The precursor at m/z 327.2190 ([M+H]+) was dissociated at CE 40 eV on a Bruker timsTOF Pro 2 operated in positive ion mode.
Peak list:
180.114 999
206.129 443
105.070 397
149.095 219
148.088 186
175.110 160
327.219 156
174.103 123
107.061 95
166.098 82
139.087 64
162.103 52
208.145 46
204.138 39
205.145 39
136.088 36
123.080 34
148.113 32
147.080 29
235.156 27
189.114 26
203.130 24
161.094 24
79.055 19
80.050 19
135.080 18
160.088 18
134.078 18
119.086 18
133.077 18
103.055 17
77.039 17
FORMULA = C19H26N4O
SMILES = COCc1nc(C)cc(N2CCN(CCc3ccccc3)CC2)n1
